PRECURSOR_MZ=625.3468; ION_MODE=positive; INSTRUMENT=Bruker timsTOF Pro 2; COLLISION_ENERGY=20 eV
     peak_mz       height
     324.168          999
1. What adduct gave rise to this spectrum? [2M+Na]+
2. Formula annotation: C17H23N3O2
3. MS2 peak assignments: 324.168 C17H23N3NaO2+
4. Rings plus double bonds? 8
